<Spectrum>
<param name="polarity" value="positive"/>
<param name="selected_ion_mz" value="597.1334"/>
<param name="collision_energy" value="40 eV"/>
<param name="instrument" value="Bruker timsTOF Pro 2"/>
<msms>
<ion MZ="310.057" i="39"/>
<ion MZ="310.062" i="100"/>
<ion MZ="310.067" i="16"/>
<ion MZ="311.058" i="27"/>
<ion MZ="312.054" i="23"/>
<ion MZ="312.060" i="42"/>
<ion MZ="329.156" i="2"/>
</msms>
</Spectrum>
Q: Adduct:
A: [2M+Na]+
Q: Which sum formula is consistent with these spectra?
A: C16H14ClNO2
